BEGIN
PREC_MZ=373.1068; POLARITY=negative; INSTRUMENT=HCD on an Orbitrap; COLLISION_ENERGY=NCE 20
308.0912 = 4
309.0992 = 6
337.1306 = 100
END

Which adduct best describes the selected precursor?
[M+Cl]-
Assigned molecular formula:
C18H18N4O3
Unsaturation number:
12
Functional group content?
amide; methoxy; benzene ring
Annotated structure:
CCOc1ccc(C(=O)Nc2cccc(-c3ncn[nH]3)c2)cc1OC
